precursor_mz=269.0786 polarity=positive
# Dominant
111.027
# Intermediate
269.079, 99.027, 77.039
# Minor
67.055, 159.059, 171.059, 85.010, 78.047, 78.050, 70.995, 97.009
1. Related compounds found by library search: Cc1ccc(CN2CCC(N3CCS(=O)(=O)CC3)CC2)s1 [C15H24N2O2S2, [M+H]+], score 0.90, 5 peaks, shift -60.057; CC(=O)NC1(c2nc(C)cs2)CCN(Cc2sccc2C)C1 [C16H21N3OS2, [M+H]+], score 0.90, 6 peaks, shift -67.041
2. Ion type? [M+H-H2O]+
3. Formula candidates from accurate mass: C14H13F3O3 (+0.7 ppm), C9H19FN2O3S2 (-0.8 ppm), C6H16Cl2N8O (-1.8 ppm), C12H18N2O2S2 (+3.2 ppm), C14H16F2O2S (-7.1 ppm); 43 CHNOPSFCl formulas within 10 ppm
4. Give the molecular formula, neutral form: C12H18N2O2S2
5. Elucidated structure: Cc1ccsc1CNC(=O)NCC1(O)CCSC1
6. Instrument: Bruker timsTOF Pro 2
7. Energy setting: stepped 20/40/60 eV
8. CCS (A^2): 160.1
